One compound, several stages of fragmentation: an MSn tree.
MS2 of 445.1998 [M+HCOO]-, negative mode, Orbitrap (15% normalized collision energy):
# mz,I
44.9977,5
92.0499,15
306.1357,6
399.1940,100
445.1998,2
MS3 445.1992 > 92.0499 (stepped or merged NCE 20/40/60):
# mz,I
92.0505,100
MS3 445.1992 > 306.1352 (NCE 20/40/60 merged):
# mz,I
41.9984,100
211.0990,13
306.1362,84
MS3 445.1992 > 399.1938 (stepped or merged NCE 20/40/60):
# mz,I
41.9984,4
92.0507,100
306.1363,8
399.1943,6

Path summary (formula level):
C24H25N6O3- -(C18H19N5O3)-> C6H6N-
C24H25N6O3- -(C7H9NO2)-> C17H16N5O-
C24H25N6O3- -(CH2O2)-> C23H23N6O-
1. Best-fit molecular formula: C23H24N6O
2. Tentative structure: c1ccc(NC(=O)N2CCC(Nc3nc(-c4cccnc4)nc4c3CCC4)C2)cc1
